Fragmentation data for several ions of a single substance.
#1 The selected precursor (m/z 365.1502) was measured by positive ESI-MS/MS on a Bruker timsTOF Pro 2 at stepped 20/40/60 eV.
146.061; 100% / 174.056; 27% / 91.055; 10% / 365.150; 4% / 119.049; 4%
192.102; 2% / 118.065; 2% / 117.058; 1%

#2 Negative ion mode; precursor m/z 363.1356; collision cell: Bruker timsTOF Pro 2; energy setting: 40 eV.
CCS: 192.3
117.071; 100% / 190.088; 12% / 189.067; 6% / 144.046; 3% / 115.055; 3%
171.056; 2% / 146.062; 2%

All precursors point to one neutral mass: 364.1429 from 365.1502 as [M+H]+, 364.1429 from 363.1356 as [M-H]-.
FORMULA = C21H20N2O4
FRAGMENTS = from the [M-H]- precursor, 190.088 C11H12NO2-, 189.067 C10H9N2O2-, 144.046 C9H6NO-, 117.071 C9H9-
SMILES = O=C(O)C1CN(C(=O)CN2Cc3ccccc3C2=O)CC1c1ccccc1
NAME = rac-(3R,4R)-1-[2-(1-oxo-2,3-dihydro-1H-isoindol-2-yl)acetyl]-4-phenylpyrrolidine-3-carboxylic acid
